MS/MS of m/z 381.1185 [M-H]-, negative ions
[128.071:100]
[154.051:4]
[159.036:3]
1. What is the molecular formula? C17H17F3N4O3
2. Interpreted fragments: 154.051 C7H8NO3-, 128.071 C6H10NO2-
3. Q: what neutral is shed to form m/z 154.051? C10H8F3N3
4. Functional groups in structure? carboxylic acid, urea, benzene ring, pyrazole, trifluoromethyl
5. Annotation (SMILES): c1(NC(=O)NC2CCC(C(=O)O)C2)cnn(-c2ccccc2)c1C(F)(F)F
6. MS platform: Bruker timsTOF Pro 2
7. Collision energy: 40 eV
8. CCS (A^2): 184.0
